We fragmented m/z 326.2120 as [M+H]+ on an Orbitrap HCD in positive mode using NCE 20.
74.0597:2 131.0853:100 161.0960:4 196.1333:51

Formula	C21H27NO2
Fragments	196.1333 C11H18NO2+; 161.0960 C11H13O+; 131.0853 C10H11+
Class	Benzenoids > Tetralins
Smiles	CCc1ccccc1OCC(O)CNC1CCCc2ccccc21
